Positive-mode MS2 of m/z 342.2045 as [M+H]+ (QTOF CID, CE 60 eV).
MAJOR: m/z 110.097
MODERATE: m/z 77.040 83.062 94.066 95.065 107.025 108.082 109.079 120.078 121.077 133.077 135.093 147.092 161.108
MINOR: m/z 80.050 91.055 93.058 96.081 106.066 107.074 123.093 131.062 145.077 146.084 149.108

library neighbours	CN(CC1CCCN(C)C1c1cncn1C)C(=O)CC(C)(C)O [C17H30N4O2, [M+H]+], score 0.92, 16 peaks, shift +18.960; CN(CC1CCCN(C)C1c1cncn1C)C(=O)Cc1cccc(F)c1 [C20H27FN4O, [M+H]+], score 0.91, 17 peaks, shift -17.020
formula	C17H23N7O
groups	tertiary amine, piperidine, imidazole, pyrimidine
smiles	Cc1noc2ncnc(NCC3CCCN(C)C3c3cncn3C)c12
